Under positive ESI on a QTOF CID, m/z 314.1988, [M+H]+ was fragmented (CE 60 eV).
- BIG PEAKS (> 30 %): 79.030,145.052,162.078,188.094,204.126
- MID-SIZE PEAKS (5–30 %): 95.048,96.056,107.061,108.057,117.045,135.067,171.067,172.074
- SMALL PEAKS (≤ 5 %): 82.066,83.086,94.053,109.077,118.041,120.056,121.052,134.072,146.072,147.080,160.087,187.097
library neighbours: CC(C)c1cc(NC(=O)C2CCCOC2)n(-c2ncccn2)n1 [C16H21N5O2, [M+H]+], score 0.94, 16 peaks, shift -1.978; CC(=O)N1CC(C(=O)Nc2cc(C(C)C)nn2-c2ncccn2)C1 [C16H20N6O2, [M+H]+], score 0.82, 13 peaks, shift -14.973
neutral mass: 313.1903
candidate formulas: C14H24FN5O2 (+0.4 ppm), C11H25F2N5O3 (-3.3 ppm), C17H23N5O (+4.0 ppm), C14H27N5OS (-6.7 ppm); 15 CHNOPSFCl formulas within 10 ppm
formula: C17H23N5O
fragments: 188.094 C9H10N5+; 162.078 C7H8N5+; 145.052 C7H5N4+
smiles: CC(C)c1cc(NC(=O)C2CC(C)(C)C2)n(-c2ncccn2)n1
